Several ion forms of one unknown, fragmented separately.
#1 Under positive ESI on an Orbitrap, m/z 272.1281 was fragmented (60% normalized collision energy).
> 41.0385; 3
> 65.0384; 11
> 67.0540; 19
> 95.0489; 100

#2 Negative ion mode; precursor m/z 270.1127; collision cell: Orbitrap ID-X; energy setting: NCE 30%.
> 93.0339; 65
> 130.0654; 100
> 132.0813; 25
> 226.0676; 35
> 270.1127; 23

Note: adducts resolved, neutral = 271.1208 from 272.1281 as [M+H]+, 271.1200 from 270.1127 as [M-H]-.
formula: C16H17NO3
fragments: from the [M-H]- precursor, 132.0813 C9H10N-, 130.0654 C9H8N-, 93.0339 C6H5O-
smiles: Cc1ccoc1CN1CCc2c(cccc2C(=O)O)C1
